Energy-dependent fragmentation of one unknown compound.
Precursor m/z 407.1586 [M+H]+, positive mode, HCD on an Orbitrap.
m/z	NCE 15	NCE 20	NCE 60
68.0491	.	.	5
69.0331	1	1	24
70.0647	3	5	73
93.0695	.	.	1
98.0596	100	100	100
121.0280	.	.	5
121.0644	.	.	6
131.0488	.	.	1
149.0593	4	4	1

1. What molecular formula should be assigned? C21H21F3N2O3
2. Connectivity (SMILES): CCOc1ccccc1C(=O)N(CN1CCCC1=O)c1cccc(C(F)(F)F)c1
